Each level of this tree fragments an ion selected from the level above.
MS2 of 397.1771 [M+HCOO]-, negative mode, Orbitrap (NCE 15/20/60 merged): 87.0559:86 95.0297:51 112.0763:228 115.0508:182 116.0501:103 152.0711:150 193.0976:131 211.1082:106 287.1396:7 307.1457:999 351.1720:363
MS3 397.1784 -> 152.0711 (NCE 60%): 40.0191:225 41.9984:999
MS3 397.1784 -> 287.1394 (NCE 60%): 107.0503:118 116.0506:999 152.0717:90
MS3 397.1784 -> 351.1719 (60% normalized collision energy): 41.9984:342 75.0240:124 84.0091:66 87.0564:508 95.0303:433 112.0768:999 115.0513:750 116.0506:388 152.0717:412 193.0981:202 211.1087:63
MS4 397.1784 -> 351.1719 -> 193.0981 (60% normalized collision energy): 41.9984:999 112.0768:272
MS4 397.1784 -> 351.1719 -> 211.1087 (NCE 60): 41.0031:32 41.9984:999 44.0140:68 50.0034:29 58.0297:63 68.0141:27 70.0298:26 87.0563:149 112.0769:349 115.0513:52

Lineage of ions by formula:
C19H26FN2O6- -(C11H16FNO4)-> C8H10NO2-
C19H26FN2O6- -(C3H7FO3)-> C16H19N2O3-
C19H26FN2O6- -(CH2O2)-> C18H24FN2O4- -(C8H11FO2)-> C10H13N2O2-
C19H26FN2O6- -(CH2O2)-> C18H24FN2O4- -(C8H9FO)-> C10H15N2O3-
Based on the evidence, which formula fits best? C18H25FN2O4
Best-matching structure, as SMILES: CC(O)C(NC(=O)C1CCCC1)C(=O)NCC(O)c1ccccc1F
